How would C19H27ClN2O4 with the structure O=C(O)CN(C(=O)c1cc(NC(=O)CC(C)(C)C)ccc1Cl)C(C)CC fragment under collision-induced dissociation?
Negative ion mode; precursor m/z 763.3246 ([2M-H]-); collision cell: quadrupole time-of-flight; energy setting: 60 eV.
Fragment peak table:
+++ above 30% of base peak: 381.159; 309.173; 239.095; 211.101
++ 5-30%: 224.085; 97.066
+ below 5%: 301.193
Ion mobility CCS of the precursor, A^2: 267.9
